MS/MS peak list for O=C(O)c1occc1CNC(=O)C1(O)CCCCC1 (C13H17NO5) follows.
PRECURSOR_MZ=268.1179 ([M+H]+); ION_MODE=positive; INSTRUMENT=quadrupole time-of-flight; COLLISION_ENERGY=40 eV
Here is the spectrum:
strong (>30%): 125.024 [C6H5O3+] 81.071 [C6H9+]
medium (5-30%): 97.029 [C5H5O2+] 79.055 [C6H7+] 124.040 [C6H6NO2+] 99.081 [C6H11O+] 109.066 [C7H9O+] 142.051 [C6H8NO3+]
weak (<5%): 123.008 [C6H3O3+]
